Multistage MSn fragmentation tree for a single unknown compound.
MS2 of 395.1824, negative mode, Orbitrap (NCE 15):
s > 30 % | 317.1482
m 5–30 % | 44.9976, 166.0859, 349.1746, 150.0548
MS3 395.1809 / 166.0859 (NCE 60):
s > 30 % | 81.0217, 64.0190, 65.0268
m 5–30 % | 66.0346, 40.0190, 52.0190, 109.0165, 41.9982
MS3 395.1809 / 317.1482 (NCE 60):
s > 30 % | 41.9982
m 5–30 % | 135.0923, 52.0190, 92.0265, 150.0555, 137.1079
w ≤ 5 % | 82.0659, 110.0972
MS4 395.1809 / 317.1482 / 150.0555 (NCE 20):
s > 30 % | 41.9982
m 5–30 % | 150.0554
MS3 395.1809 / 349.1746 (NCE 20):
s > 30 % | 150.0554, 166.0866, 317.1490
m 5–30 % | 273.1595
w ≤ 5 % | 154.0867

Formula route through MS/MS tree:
C19H27N2O7-, minus CH2O2 gives C18H25N2O5-
Anyone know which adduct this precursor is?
[M+HCOO]-
Proposed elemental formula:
C18H26N2O5
Translate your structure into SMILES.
COC(=O)C(CC(C)C)NC(=O)CCNC(=O)c1cccc(OC)c1
